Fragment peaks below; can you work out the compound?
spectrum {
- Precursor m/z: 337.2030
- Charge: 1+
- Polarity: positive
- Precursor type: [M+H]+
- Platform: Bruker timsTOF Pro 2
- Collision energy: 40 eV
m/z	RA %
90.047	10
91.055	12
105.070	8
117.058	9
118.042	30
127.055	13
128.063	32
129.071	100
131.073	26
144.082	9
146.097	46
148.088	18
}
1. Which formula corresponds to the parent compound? C20H24N4O
2. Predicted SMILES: c1cc(C(=O)NC2CC2)ccc1CN(c1nc(C)cc(C)n1)C1CC1
3. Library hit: N-cyclopropyl-4-{[cyclopropyl(4,6-dimethylpyrimidin-2-yl)amino]methyl}benzamide
